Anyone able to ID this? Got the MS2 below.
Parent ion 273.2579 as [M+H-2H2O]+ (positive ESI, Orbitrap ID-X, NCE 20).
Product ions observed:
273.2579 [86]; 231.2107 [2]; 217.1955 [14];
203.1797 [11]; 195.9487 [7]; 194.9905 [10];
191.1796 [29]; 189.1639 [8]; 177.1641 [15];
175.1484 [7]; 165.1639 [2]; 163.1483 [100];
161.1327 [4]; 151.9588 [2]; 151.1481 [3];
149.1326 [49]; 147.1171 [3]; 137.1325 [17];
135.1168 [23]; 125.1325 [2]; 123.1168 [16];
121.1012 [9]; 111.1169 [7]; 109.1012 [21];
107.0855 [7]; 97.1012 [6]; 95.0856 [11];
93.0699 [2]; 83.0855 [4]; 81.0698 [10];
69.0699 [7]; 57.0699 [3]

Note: [M+H-2H2O]+ assumed; M = 273.2579 + 35.0139 = 308.2718 Da.
If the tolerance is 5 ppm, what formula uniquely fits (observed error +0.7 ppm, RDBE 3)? C20H36O2
Annotated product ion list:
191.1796 C14H23+, loss of C6H10
163.1483 C12H19+, loss of C8H14
149.1326 C11H17+, loss of C9H16
135.1168 C10H15+, loss of C10H18
109.1012 C8H13+, loss of C12H20
Substructure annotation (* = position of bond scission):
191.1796 *C1C(*)(C)CCC2C(C)(C)CCCC12C
149.1326 *CCC1C(*)(C)CCCC1(C)C
135.1168 *CC1C(*)(C)CCCC1(C)C
Compound: Sclareol. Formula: C20H36O2. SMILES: C=CC(C)(O)CCC1C(C)(O)CCC2C(C)(C)CCCC21C.
From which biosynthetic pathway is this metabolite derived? Terpenoids; Diterpenoids; Labdane diterpenoids
Reported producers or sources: Salvia sclarea, Cistus creticus and others
